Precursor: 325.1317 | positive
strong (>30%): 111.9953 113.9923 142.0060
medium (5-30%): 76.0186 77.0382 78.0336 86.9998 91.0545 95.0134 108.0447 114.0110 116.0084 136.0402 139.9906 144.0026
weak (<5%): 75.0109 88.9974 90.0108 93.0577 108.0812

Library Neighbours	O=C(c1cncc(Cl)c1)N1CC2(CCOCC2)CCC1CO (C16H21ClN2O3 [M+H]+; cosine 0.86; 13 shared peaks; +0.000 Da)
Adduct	[M+H]+
Formula	C16H21ClN2O3
Fragments	142.0060 C6H5ClNO+; 114.0110 C5H5ClN+; 111.9953 C5H3ClN+
Smiles	CC1CC2(CCO1)CN(C(=O)c1cncc(Cl)c1)CC(C)O2
Instrument	Bruker timsTOF Pro 2
Collision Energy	60 eV
Ccs	181.2
